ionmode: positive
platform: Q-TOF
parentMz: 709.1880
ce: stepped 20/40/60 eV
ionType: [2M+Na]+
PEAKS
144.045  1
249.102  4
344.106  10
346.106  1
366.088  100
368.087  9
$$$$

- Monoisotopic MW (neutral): 343.0991
- Assigned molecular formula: C17H17N3O3S
- RDBE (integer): 11
- Which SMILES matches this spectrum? CNS(=O)(=O)c1cc(NC(=O)c2ccc3[nH]ccc3c2)ccc1C
